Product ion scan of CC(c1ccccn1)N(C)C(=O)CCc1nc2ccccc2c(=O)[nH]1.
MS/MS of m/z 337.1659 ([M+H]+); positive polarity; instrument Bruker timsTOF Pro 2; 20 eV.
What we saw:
{106.065, 10}[C7H8N+] {137.108, 100}[C8H13N2+] {201.067, 65}[C11H9N2O2+] {337.167, 11}[C19H21N4O2+]
CCS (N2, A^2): 176.6
